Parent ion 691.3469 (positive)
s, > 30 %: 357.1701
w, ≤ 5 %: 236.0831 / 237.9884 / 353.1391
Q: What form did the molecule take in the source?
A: [2M+Na]+
Q: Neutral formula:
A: C20H22N4O
Q: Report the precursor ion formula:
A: C40H44N8NaO2+
Q: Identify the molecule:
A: 1-benzyl-1-methyl-3-[2-(1-phenyl-1H-pyrazol-3-yl)ethyl]urea
Q: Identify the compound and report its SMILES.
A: CN(Cc1ccccc1)C(=O)NCCc1ccn(-c2ccccc2)n1
Q: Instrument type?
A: Bruker timsTOF Pro 2
Q: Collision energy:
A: 40 eV
Q: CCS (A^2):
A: 246.9
